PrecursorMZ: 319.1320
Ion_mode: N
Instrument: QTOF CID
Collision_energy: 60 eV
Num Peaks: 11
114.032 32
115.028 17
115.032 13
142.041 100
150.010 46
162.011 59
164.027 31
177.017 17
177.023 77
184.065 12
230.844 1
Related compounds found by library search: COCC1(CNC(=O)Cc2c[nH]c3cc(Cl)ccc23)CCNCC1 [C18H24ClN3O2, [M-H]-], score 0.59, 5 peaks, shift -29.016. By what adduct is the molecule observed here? [M-H]-. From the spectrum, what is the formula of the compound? C16H21ClN4O. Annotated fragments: 150.010 C8H5ClN-; 114.032 C8H4N-. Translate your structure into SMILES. N1(C)CCN(C(=O)Cc2c[nH]c3cc(Cl)ccc23)C(CN)C1.
